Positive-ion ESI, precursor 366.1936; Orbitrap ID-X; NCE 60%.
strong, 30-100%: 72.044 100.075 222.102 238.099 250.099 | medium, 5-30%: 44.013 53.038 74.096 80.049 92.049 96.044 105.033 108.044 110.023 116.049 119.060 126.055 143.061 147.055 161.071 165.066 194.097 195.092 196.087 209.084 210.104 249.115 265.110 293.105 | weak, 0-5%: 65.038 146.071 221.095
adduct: [M+H]+
formula: C20H23N5O2
name: N,N-diethyl-9-oxo-2-phenyl-1,5,6,9-tetrahydropyrazolo[1,5-a]pyrido[4,3-d]pyrimidine-7(8H)-carboxamide
smiles: CCN(CC)C(=O)N1CCc2nc3cc(-c4ccccc4)[nH]n3c(=O)c2C1
